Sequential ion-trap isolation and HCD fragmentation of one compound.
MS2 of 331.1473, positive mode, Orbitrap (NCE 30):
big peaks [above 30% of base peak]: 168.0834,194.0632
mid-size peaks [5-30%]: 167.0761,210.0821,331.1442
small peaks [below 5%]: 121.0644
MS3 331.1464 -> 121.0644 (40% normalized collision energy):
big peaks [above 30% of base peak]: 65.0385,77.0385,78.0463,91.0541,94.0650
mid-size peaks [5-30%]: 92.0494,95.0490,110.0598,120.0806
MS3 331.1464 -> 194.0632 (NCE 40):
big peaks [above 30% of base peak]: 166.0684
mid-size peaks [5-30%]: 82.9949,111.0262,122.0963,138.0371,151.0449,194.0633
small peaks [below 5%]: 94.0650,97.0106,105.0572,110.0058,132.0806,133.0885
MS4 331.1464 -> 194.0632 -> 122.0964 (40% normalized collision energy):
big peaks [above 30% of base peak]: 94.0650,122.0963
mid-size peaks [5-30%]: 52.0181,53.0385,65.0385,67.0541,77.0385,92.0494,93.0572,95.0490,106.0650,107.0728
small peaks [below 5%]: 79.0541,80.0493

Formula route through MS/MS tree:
C18H23N2O2S+ -(C10H14N2OS)-> C8H9O+
C18H23N2O2S+ -(C8H11NO)-> C10H12NOS+ -(C2OS)-> C8H12N+
1. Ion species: [M+H]+
2. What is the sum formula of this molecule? C18H22N2O2S
3. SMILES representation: CCN1CCCc2cc(C(=O)NCc3cccc(OC)c3)sc21
4. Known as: 7-ETHYL-N-[(3-METHOXYPHENYL)METHYL]-4H,5H,6H,7H-THIENO[2,3-B]PYRIDINE-2-CARBOXAMIDE
